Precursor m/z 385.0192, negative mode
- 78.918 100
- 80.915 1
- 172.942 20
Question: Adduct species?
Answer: [M+HCOO]-
Question: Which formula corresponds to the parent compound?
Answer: C14H14BrFN2O2
Question: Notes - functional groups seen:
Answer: amide, benzene ring, aryl fluoride, aryl bromide
Question: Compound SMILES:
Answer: O=C(NC1CN(C(=O)c2cccc(Br)c2F)C1)C1CC1
Question: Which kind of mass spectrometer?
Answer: Bruker timsTOF Pro 2
Question: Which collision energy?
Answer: 40 eV
Question: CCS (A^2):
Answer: 193.9
